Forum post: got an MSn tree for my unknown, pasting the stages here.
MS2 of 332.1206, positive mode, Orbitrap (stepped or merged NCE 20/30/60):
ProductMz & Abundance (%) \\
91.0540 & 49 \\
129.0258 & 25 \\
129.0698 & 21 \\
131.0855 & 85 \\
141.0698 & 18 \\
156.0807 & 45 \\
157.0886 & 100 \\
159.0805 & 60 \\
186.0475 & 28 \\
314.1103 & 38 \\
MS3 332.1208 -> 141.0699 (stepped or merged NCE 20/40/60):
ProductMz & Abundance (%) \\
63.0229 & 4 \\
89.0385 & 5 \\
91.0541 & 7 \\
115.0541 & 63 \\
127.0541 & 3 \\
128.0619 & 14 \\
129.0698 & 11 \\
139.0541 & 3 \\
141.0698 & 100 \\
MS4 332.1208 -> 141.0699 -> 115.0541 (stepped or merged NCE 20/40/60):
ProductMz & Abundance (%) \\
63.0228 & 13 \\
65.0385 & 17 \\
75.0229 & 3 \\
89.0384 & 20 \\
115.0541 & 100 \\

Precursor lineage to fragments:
C17H16F2N3O2+ -(C6H7F2N3O2)-> C11H9+ -(C2H2)-> C9H7+
{"adduct": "[M+H]+", "formula": "C17H15F2N3O2", "smiles": "O=C(c1cc(C(F)F)ncn1)N1CCC2(C1)OCc1ccccc12"}
